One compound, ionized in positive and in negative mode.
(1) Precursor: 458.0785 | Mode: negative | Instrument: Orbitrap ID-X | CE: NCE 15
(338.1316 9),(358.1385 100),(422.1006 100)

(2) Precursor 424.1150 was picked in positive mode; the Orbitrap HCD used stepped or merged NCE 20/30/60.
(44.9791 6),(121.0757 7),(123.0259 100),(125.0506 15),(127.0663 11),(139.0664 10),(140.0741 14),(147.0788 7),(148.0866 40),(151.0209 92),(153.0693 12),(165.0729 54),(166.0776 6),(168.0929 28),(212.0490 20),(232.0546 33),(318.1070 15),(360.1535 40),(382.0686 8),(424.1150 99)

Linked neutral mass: 423.1091 from 458.0785 as [M+Cl]-, 423.1077 from 424.1150 as [M+H]+
formula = C19H22FN3O3S2
fragments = from the [M+H]+ precursor, 360.1535 C19H23FN3OS+, 165.0729 C10H13S+, 151.0209 C8H7OS+, 148.0866 C8H10N3+, 123.0259 C7H7S+
smiles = c1cc(CC(=O)Nc2cc3c(cc2F)N(C)S(=O)(=O)N3C)ccc1SC(C)C
